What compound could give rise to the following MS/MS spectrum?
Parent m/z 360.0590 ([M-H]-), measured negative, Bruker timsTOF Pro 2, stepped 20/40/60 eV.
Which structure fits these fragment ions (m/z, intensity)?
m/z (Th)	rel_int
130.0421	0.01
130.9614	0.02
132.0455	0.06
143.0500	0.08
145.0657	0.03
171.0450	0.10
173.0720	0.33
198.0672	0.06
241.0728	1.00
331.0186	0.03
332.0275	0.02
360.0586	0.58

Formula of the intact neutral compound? C15H15N5O2S2
Groups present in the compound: amide, phenol, thioether, benzene ring, pyrazole
Structure, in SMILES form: CCSc1nnc(NC(=O)c2cc(-c3cc(C)ccc3O)n[nH]2)s1
